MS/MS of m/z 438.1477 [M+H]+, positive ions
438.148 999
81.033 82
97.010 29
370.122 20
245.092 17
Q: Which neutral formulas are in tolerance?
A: C15H27N5O6S2 (+0.3 ppm), C23H23N3O4S (-1.2 ppm), C16H20F5N7S (-3.8 ppm), C19H19N9O2S (+5.0 ppm); 110 CHNOPSFCl formulas within 5 ppm
Q: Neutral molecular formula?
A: C23H23N3O4S
Q: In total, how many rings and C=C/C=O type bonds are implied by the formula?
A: 14
Q: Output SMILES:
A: COc1ccc(OC)c(-c2cc(C(=O)N(Cc3ccsc3)Cc3ccco3)n(C)n2)c1
Q: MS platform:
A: Orbitrap ID-X
Q: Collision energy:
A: NCE 20%
